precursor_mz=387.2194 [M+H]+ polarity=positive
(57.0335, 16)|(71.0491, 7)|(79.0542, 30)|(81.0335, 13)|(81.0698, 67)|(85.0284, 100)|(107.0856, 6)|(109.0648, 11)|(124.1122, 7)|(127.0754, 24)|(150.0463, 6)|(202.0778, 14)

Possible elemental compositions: C22H31N2O2P (-0.5 ppm), C21H27FN4O2 (+0.8 ppm), C11H25F3N10O2 (+1.9 ppm), C19H32FN2O3P (-3.5 ppm), C13H26N10O4 (-4.5 ppm); 34 CHNOPSFCl formulas within 5 ppm
Neutral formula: C21H27FN4O2
Give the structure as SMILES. N#Cc1cnc(N2CCC(C3(NC(=O)CCC4CCCO4)CC3)CC2)c(F)c1
Instrument: Orbitrap ID-X
CE: NCE 60
